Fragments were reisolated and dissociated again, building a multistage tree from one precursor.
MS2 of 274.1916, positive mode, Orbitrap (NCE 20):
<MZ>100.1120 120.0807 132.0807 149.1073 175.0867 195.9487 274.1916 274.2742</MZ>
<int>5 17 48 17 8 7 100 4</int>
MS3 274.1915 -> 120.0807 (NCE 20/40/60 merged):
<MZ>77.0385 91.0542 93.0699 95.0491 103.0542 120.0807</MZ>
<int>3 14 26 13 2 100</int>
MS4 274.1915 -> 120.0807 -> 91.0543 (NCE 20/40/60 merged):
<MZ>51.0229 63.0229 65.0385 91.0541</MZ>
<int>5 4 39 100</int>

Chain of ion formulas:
C16H24N3O+ -(C8H14N2O)-> C8H10N+ -(CH3N)-> C7H7+
Identify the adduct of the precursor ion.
[M+H]+
State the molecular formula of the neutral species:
C16H23N3O
Enter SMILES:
O=C(NCc1ccc2c(c1)CNC2)NC1CCCCC1
